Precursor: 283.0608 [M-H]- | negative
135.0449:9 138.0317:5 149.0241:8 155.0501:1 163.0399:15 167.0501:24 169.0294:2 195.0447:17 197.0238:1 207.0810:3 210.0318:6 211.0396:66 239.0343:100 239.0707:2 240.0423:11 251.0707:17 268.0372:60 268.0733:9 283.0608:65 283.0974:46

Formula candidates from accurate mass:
C16H12O5 (-1.4 ppm), C17H13FOS (+3.4 ppm), C10H21O3PS2 (+3.9 ppm), C9H18ClN2O4P (-4.2 ppm); 25 CHNOPSFCl formulas within 5 ppm
What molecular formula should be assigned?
C16H12O5
What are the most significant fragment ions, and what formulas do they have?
268.0372 C15H8O5-, 251.0707 C16H11O3-, 239.0343 C14H7O4-
Class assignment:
Flavonoids / O-methylated flavonoids
Compound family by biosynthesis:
Shikimates and Phenylpropanoids > Flavonoids
Canonical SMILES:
COc1c(-c2ccccc2)oc2cc(O)cc(O)c2c1=O
What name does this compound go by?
Galangin 3-methyl ether
Occurs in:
Heliotropium stenophyllum, Heliotropium pycnophyllum and 14 more
MS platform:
Orbitrap ID-X, MSn scans merged into one pseudo-MS2
Which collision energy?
NCE 20/30/40/60 merged
